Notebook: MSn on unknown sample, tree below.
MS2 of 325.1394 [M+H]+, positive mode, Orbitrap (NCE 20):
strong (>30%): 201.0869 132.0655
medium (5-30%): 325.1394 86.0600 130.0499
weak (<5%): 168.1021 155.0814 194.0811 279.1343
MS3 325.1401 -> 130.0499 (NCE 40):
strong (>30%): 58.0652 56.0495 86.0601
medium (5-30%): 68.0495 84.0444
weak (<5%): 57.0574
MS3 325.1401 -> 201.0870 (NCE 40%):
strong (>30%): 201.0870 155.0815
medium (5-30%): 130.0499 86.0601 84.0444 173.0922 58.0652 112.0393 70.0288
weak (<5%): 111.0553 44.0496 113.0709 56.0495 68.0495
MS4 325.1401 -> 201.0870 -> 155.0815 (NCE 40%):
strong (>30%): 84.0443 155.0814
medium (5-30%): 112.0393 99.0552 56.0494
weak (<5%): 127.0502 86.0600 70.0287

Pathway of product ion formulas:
C15H21N2O6+ -(C10H13NO3)-> C5H8NO3+
C15H21N2O6+ -(C7H8O2)-> C8H13N2O4+ -(CH2O2)-> C7H11N2O2+
Which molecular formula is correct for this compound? C15H20N2O6
Putative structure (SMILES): COc1ccc(OCCNC(=O)N2CCOC(C(=O)O)C2)cc1
